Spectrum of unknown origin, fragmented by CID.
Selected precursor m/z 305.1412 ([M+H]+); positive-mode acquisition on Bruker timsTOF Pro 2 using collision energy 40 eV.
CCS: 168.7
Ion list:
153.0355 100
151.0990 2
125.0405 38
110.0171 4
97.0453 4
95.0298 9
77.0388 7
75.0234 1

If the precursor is [M+H]+, then M = 305.1412 - 1.0073 = 304.1339 Da.
35 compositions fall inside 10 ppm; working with C15H17FN4O2 (+1.2 ppm; RDBE 9).
Assigned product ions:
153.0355 C8H6FO2+, loss of C7H12N4
125.0405 C7H6FO+, loss of C8H12N4O
97.0453 C6H6F+, loss of C9H12N4O2
95.0298 C6H4F+, loss of C9H14N4O2
77.0388 C6H5+, loss of C9H13FN4O2; phenyl
Substructure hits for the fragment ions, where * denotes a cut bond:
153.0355 *C(=O)c1ccc(F)c(OC)c1
125.0405 *c1ccc(F)c(OC)c1
97.0453 *c1ccc(F)c(*)c1
95.0298 *c1ccc(F)c(*)c1
This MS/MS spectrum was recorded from COc1cc(C(=O)N2CCCCC2c2nc[nH]n2)ccc1F, which has the formula C15H17FN4O2.
